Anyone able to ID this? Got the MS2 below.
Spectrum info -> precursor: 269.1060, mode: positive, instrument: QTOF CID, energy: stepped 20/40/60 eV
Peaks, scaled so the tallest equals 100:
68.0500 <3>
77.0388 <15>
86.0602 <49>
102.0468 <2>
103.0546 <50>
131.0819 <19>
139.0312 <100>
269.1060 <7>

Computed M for [M+H]+: 269.1060 - 1.0073 = 268.0987
Formula: C13H17ClN2O2, +3.2 ppm, RDBE 6 (one of 23 candidates at 10 ppm).
MS2 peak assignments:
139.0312 C8H8Cl+, loss of C5H10N2O2
131.0819 C5H11N2O2+, loss of C8H7Cl
103.0546 C8H7+, loss of C5H11ClN2O2
86.0602 C4H8NO+, loss of C9H10ClNO
77.0388 C6H5+, loss of C7H13ClN2O2; phenyl
68.0500 C4H6N+, loss of C9H12ClNO2
Likely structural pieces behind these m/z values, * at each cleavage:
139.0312 *C(C)c1ccc(Cl)cc1
131.0819 *NC(=O)C1CC(O)CN1
103.0546 *c1ccc(C(*)C)cc1
86.0602 *C1CC(O)CN1
What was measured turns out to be C(C)(NC(=O)C1CC(O)CN1)c1ccc(Cl)cc1, i.e. C13H17ClN2O2.
